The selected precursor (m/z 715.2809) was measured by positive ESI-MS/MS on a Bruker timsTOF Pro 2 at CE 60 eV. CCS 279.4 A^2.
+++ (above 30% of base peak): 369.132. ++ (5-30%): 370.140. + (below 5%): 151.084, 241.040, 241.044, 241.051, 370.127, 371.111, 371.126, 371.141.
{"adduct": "[2M+Na]+", "formula": "C17H19FN4O3", "smiles": "C1CC(NC(=O)c2nn(-c3cc(C)ccc3F)cc2O)CN(C)C1=O"}
